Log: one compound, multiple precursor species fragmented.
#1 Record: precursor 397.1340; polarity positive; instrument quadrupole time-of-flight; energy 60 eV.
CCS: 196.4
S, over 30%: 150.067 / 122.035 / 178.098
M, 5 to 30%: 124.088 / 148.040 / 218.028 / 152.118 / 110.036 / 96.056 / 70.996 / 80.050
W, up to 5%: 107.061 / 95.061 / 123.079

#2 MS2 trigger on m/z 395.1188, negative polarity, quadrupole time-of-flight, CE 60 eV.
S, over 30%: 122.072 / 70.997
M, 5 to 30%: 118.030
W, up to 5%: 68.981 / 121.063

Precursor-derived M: 396.1267 from 397.1340 as [M+H]+, 396.1261 from 395.1188 as [M-H]-.
Deduce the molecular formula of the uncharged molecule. C20H20N4O3S. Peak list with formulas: from the [M+H]+ precursor, 218.028 C11H8NO2S+; 178.098 C9H12N3O+; 152.118 C8H14N3+; 150.067 C7H8N3O+; 124.088 C6H10N3+. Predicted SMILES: CCn1nc(NC(=O)Cc2csc(-c3ccc4c(c3)OCO4)n2)cc1C1CC1.
